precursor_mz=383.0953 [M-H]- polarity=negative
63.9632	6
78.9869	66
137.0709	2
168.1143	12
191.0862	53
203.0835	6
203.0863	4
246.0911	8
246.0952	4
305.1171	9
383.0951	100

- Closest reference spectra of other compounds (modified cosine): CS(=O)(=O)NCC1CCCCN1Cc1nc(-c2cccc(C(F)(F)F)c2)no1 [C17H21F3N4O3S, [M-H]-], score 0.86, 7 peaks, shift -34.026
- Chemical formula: C16H21ClN4O3S
- Which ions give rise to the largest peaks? 305.1171 C15H18ClN4O-; 191.0862 C7H15N2O2S-; 168.1143 C8H14N3O-; 78.9869 CH3O2S-; 63.9632 O2S-
- Does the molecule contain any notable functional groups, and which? tertiary amine, sulfonamide, benzene ring, piperidine, aryl chloride
- Which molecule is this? N-[(1-{[3-(3-chlorophenyl)-1,2,4-oxadiazol-5-yl]methyl}piperidin-2-yl)methyl]methanesulfonamide
- Resolved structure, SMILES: CS(=O)(=O)NCC1CCCCN1Cc1nc(-c2cccc(Cl)c2)no1
- Which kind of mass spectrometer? Bruker timsTOF Pro 2
- Collision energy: stepped 20/40/60 eV
- Collision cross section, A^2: 197.8
